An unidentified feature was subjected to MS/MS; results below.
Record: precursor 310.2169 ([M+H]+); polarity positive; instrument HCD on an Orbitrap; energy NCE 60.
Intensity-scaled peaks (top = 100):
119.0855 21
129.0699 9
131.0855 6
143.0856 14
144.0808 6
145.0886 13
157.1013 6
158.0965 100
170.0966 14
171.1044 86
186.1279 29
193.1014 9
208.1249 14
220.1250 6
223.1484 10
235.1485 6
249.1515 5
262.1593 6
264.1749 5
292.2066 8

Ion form [M+H]+; neutral M computed as 310.2169 - 1.0073 = 309.2096.
Entry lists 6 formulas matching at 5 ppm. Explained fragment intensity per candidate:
C21H27NO +1.2 ppm, 98%
C11H25F2N7O +2.5 ppm, 22%
C18H28FNO2 -2.5 ppm, 10%
C11H28FN7S -4.8 ppm, 13%
Looks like C21H27NO is the answer: fragments fit, +1.2 ppm, RDBE 9.
Major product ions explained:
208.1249 C16H16+, loss of C5H12NO
186.1279 C13H16N+, loss of C8H12O
171.1044 C12H13N+, loss of C9H15O
170.0966 C12H12N+, loss of C9H16O
158.0965 C11H12N+, loss of C10H16O
143.0856 C11H11+, loss of C10H17NO
119.0855 C9H11+, loss of C12H17NO
Compound: c1c(C)cc(C)cc1C(O)(c1cc(C)cc(C)c1)C1CCCN1; Formula: C21H27NO
Other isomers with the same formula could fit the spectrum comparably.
